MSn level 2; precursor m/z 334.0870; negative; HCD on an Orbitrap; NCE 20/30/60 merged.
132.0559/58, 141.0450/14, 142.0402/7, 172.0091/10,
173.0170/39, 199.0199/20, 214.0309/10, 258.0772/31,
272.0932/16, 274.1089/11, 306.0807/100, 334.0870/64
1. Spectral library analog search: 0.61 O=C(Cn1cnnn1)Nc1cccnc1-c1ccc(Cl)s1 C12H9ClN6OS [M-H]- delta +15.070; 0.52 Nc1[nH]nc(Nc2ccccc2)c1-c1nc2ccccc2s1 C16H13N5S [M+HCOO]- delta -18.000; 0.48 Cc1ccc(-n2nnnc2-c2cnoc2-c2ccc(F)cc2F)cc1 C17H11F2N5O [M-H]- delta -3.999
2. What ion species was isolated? [M-H]-
3. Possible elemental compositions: C15H14F5NO2 (-0.6 ppm), C15H15ClFN5O (-1.9 ppm), C16H13N7S (-3.1 ppm); 43 CHNOPSFCl formulas within 5 ppm
4. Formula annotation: C16H13N7S
5. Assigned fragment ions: 173.0170 C9H5N2S-, 172.0091 C9H4N2S-
6. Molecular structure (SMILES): Cc1cccnc1Nc1nc(-c2cccc(-n3cnnn3)c2)cs1
